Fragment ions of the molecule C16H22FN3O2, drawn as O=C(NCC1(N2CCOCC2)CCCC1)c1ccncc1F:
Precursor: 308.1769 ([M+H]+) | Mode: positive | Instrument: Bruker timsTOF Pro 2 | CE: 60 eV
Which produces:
141.0465	11	C6H6FN2O+
124.0198	100	C6H3FNO+
98.0404	10	C5H5FN+
96.0248	54	C5H3FN+
93.0444	2	C5H5N2+
88.0760	26	C4H10NO+
81.0701	39	C6H9+
79.0545	33	C6H7+
77.0388	7	C6H5+
76.0185	9	C5H2N+
70.0653	8	C4H8N+
69.0138	5
CCS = 169.6
